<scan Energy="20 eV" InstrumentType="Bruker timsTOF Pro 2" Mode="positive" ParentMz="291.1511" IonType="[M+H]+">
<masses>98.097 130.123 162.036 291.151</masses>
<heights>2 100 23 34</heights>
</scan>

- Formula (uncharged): C16H19FN2O2
- 2D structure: COCC1(C)CCN(C(=O)c2c[nH]c3cccc(F)c23)C1
